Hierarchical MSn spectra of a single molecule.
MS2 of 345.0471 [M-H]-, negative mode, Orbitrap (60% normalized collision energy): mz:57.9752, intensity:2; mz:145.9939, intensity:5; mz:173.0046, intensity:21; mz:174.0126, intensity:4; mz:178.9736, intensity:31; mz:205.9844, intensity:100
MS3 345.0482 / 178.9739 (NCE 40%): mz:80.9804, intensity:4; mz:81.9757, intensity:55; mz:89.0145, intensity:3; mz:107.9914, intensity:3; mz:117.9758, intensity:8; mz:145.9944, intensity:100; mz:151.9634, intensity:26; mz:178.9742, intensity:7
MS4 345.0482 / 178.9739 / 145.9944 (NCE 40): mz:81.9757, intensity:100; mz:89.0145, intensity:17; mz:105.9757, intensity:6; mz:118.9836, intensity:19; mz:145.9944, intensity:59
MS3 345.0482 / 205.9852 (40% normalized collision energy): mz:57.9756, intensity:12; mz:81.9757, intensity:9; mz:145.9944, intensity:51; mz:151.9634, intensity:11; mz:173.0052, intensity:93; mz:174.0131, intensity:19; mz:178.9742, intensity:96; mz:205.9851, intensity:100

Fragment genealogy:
C15H13N4O2S2-, minus C7H9NO2 gives C8H4N3S2-
{"formula": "C15H14N4O2S2", "smiles": "C=CC1OCCC1NC(=O)Nc1nc2ccc3scnc3c2s1"}
